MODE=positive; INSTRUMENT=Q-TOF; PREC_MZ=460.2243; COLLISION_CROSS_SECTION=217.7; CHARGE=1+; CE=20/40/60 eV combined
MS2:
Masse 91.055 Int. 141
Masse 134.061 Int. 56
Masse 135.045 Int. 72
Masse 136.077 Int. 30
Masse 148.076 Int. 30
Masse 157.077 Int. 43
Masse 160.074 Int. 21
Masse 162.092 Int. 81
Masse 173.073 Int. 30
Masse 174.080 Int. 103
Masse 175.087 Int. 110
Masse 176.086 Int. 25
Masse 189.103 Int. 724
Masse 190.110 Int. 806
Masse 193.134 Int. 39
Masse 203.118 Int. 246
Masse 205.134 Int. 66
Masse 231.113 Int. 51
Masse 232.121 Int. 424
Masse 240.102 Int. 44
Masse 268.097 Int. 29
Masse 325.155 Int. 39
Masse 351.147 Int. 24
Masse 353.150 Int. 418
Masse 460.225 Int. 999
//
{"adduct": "[M+H]+", "formula": "C27H29N3O4", "smiles": "COc1ccccc1N1CCN(C(=O)COc2ccccc2C(=O)NCc2ccccc2)CC1", "name": "N-benzyl-2-{2-[4-(2-methoxyphenyl)piperazin-1-yl]-2-oxoethoxy}benzamide"}
